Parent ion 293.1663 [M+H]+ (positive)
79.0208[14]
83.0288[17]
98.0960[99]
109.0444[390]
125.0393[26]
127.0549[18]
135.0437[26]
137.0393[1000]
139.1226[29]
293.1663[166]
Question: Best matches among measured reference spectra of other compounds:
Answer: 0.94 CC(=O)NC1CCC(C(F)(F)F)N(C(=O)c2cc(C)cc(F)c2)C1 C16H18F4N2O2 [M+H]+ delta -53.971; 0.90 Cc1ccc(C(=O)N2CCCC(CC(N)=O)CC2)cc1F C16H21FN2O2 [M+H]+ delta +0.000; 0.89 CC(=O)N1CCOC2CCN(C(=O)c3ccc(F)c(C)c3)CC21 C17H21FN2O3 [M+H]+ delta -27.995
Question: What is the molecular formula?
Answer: C16H21FN2O2
Question: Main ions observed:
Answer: 137.0393 C8H6FO+, 109.0444 C7H6F+, 98.0960 C6H12N+
Question: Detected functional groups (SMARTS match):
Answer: amide, benzene ring, piperidine, aryl fluoride
Question: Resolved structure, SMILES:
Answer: CC(=O)NCC1CCN(C(=O)c2ccc(F)cc2C)CC1
Question: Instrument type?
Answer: Orbitrap ID-X
Question: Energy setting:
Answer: merged NCE 20/30/60
